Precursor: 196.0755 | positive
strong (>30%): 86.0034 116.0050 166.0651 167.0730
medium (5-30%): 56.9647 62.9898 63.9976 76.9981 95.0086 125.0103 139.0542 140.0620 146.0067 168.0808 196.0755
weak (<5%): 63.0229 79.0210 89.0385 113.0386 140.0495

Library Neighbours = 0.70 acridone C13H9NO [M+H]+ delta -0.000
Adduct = [M+H-H2O]+
Candidate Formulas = C13H11NO2 (-0.9 ppm), C5H15N3O4S (+2.2 ppm), C5H13ClFN5O (-2.2 ppm), C8H12ClN5 (+3.1 ppm), C6H11N7S (-4.1 ppm)
Formula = C13H11NO2
Groups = carboxylic acid; benzene ring; pyridine
Name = 1-(isoquinolin-1-yl)cyclopropane-1-carboxylic acid
Smiles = O=C(O)C1(c2nccc3ccccc23)CC1
Instrument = Orbitrap ID-X, MSn scans merged into one pseudo-MS2
Collision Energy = merged NCE 20/40/45/60
